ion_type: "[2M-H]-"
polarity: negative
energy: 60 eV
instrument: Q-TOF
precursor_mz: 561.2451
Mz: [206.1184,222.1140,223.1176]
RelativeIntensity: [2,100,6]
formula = C14H19NO5
fragments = 222.1140 C12H16NO3-
smiles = Cc1cc(OCC(=O)O)ccc1NC(=O)COC(C)C
name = 2-{3-methyl-4-[2-(propan-2-yloxy)acetamido]phenoxy}acetic acid
